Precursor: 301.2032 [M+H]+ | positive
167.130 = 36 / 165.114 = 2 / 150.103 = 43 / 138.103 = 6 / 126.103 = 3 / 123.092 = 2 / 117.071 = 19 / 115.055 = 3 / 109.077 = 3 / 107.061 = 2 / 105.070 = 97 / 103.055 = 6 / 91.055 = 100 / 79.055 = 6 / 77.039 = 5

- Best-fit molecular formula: C17H24N4O
- Formula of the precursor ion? C17H25N4O+
- IHD? 8
- Structure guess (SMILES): Cc1cc(CNC(CCO)c2ccccc2)nc(N(C)C)n1
- Which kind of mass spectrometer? Bruker timsTOF Pro 2
- CE: 40 eV
- Collision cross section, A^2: 173.1
